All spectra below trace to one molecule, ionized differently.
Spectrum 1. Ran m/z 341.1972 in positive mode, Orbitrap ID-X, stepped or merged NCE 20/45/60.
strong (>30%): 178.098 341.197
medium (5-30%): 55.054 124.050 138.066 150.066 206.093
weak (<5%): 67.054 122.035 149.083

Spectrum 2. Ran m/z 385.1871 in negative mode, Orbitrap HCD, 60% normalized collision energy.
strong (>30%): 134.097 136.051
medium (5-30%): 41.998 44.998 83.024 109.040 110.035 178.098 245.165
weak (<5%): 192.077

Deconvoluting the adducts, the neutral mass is 340.1899 from 341.1972 as [M+H]+, 340.1889 from 385.1871 as [M+HCOO]-.
{"formula": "C19H24N4O2", "fragments": "from the [M+H]+ precursor, 206.093 C10H12N3O2+, 178.098 C9H12N3O+, 150.066 C7H8N3O+, 138.066 C6H8N3O+, 124.050 C5H6N3O+", "name": "1-(6-OXO-1,6-DIHYDROPYRIDAZIN-4-YL)-N-[3-(PROPAN-2-YL)PHENYL]PIPERIDINE-3-CARBOXAMIDE", "smiles": "CC(C)c1cccc(NC(=O)C2CCCN(c3cn[nH]c(=O)c3)C2)c1"}
